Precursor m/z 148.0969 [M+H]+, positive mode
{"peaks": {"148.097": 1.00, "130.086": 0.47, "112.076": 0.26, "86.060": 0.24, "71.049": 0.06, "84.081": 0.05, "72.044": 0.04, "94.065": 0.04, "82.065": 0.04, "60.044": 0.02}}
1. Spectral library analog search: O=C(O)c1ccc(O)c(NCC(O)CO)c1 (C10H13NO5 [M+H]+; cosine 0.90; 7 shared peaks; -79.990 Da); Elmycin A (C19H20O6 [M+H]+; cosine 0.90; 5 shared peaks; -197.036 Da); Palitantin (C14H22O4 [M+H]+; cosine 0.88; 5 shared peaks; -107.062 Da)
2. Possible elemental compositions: C6H13NO3 (+0.5 ppm)
3. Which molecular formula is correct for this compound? C6H13NO3
4. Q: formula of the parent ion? C6H14NO3+
5. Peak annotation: 130.086 C6H12NO2+, 112.076 C6H10NO+, 86.060 C4H8NO+
6. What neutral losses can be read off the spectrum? H2O (water) to 130.086; H4O2 (two waters) to 112.076
7. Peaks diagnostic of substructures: 84.081 = tetrahydropyridinium (piperidine type)
8. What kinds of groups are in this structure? alcohol, secondary amine, piperidine
9. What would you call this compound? Fagomine
10. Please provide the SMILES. OCC1NCCC(O)C1O
11. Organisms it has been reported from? Morus alba, Castanospermum australe and others
12. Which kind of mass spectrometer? Orbitrap ID-X
13. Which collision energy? NCE 20%
